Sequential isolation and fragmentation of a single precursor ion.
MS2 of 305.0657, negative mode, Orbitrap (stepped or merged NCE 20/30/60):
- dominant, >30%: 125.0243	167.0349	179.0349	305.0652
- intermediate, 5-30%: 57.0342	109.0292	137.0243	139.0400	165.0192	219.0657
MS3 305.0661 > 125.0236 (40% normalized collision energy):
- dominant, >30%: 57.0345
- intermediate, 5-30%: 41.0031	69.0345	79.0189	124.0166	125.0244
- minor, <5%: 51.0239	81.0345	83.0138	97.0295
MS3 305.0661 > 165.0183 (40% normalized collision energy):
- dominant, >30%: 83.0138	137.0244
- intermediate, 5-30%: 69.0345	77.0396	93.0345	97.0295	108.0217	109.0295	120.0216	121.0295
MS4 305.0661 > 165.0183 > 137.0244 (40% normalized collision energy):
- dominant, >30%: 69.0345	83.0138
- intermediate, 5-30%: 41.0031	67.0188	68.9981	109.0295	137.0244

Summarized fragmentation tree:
C15H13O7- -(C9H8O4)-> C6H5O3-
C15H13O7- -(C7H8O3)-> C8H5O4- -(CO)-> C7H5O3-
Q: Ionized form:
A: [M-H]-
Q: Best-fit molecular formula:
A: C15H14O7
Q: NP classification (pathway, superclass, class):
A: Shikimates and Phenylpropanoids; Flavonoids; Flavan-3-ols
Q: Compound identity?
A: (+)-epigallocatechin
Q: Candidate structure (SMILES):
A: Oc1cc(O)c2c(c1)OC(c1cc(O)c(O)c(O)c1)C(O)C2
